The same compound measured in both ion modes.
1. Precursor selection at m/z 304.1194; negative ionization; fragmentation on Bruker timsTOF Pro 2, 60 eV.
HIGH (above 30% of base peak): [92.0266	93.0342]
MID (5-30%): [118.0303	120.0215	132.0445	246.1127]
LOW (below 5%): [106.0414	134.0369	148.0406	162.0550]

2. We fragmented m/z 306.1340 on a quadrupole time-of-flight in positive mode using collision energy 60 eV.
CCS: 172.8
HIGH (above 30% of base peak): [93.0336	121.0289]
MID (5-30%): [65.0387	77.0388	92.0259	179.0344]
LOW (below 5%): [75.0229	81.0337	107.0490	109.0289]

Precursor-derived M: 305.1267 from 304.1194 as [M-H]-; 305.1267 from 306.1340 as [M+H]+.
Formula	C16H19NO5
Fragments	from the [M+H]+ precursor, 179.0344 C9H7O4+; 121.0289 C7H5O2+; 93.0336 C6H5O+; 92.0259 C6H4O+; 65.0387 C5H5+
Smiles	O=C(O)COc1ccc(C(=O)N2CCOCC3(CC3)C2)cc1
